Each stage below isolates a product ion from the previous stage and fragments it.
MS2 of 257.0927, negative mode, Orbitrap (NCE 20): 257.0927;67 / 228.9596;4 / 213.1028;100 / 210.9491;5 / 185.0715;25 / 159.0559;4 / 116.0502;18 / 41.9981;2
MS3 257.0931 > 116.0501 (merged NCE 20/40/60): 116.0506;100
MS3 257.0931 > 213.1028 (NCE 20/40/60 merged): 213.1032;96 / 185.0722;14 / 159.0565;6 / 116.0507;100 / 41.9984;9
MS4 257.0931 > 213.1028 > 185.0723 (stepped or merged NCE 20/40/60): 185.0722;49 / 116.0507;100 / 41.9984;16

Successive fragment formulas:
C14H13N2O3- -(C6H7NO3)-> C8H6N-
C14H13N2O3- -(CO2)-> C13H13N2O- -(C2H4)-> C11H9N2O-
adduct: [M-H]-
formula: C14H14N2O3
name: 1-(1H-indole-2-amido)cyclobutane-1-carboxylic acid
smiles: O=C(NC1(C(=O)O)CCC1)c1cc2ccccc2[nH]1
